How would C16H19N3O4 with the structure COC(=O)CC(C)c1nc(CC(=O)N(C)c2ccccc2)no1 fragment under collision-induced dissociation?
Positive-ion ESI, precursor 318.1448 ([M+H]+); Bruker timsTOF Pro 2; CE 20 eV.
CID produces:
101.061	4	C5H9O2+
106.066	9	C7H8N+
107.074	12	C7H9N+
108.082	21	C7H10N+
114.056	10
129.056	17
134.061	50	C8H8NO+
145.077	9
146.061	16	C9H8NO+
173.072	39
183.076	4	C8H11N2O3+
190.098	24	C10H12N3O+
211.072	4	C9H11N2O4+
258.124	4	C14H16N3O2+
286.119	100	C15H16N3O3+
318.145	43	C16H20N3O4+
